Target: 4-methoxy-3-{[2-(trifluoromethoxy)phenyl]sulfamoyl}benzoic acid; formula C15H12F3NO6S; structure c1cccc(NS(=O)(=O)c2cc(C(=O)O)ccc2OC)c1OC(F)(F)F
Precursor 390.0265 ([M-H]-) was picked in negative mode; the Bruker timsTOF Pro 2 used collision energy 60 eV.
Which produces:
mz: [84.991, 176.033, 90.035, 121.030, 105.035, 107.038]
intensity: [100, 58, 11, 9, 5, 3]
annotation: ["CF3O-", "C7H5F3NO-", "C6H4N-", "C7H5O2-", "C7H5O-", "C6H5NO-"]
Collision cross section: 175.2
